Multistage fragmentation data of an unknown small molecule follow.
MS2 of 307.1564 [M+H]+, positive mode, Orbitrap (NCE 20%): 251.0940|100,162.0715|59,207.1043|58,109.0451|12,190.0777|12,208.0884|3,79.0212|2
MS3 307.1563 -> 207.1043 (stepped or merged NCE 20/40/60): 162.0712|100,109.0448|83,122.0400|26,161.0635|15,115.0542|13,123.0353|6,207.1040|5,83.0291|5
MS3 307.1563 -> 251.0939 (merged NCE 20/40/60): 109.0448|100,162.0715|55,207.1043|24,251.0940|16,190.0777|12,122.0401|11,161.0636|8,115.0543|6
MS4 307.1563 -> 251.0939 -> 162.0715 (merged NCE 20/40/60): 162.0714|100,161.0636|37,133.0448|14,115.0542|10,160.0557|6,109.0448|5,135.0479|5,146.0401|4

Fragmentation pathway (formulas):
C15H20FN4O2+ -(C5H8O2)-> C10H12FN4+
C15H20FN4O2+ -(C4H8)-> C11H12FN4O2+
Q: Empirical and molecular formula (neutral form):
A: C15H19FN4O2
Q: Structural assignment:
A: CC(C)(C)OC(=O)NCc1cn(Cc2ccccc2F)nn1
